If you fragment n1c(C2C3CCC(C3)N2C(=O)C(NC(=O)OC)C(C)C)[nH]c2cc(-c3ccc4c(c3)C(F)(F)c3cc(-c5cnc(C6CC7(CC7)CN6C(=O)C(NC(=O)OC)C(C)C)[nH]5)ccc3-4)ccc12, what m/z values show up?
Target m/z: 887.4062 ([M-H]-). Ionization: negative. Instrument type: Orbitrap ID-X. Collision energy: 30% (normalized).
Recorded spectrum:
x=141.066; relInt=100; id=C6H9N2O2-
x=730.336; relInt=21
x=823.356; relInt=14
x=855.378; relInt=27; id=C48H49F2N8O5-
